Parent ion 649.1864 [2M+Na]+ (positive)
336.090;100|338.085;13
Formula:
C14H17ClFN3O2
Which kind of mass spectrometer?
Bruker timsTOF Pro 2
Energy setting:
20 eV
CCS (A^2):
230.7
